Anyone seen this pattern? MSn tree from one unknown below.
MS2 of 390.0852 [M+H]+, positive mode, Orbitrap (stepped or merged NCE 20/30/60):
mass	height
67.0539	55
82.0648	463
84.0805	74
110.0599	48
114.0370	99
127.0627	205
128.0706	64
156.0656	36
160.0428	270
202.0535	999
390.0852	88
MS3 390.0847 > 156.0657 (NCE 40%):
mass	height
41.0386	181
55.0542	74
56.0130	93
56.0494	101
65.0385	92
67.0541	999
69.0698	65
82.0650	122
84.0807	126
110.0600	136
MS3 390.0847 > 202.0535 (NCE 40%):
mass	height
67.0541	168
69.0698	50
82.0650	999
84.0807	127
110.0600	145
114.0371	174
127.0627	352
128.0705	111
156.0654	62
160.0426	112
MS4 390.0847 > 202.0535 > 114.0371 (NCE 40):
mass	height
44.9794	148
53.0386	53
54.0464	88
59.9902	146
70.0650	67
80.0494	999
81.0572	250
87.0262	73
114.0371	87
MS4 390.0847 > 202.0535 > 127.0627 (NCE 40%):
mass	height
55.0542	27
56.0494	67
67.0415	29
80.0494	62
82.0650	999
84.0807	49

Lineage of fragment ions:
C14H15F3N5O3S+ -(C7H5F3N4S)-> C7H10NO3+
formula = C14H14F3N5O3S
smiles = O=C(O)C1CCN(C(=O)CSc2ccc3nnc(C(F)(F)F)n3n2)CC1
